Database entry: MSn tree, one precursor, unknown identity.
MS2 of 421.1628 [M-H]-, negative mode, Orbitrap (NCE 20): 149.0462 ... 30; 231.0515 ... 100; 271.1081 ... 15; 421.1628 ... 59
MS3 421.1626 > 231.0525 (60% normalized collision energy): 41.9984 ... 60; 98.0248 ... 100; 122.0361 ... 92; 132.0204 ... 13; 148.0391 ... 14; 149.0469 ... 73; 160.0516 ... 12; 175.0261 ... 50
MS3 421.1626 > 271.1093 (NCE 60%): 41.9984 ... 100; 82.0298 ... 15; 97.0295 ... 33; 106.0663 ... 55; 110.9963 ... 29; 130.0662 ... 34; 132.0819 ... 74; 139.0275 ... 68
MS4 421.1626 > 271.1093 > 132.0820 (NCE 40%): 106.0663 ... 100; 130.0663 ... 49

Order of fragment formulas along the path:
C21H21N6O4- -(C11H14N2O)-> C10H7N4O3-
C21H21N6O4- -(C6H6N4O)-> C15H15N2O3- -(C6H5NO3)-> C9H10N-
1. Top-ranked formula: C21H22N6O4
2. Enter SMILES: Cc1ccc(N2CCN(C(=O)CCC(=O)Nc3ccc4[nH]c(=O)[nH]c4n3)CC2=O)cc1
